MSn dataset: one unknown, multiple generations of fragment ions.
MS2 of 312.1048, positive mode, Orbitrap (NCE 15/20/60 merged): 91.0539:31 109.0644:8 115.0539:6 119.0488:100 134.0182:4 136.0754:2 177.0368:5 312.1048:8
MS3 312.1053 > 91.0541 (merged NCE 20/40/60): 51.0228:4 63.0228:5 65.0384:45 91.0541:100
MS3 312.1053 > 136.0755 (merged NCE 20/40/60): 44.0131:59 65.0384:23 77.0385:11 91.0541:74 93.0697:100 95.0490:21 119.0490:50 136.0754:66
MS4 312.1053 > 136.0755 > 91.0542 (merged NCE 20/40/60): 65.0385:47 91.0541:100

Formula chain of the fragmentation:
C18H18NO2S+ -(C11H11NO2S)-> C7H7+
C18H18NO2S+ -(C10H8OS)-> C8H10NO+ -(CH3NO)-> C7H7+
Ion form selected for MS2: [M+H]+
Molecular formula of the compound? C18H17NO2S
Write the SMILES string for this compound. Cc1ccccc1C(=O)NCCc1ccc(-c2ccoc2)s1
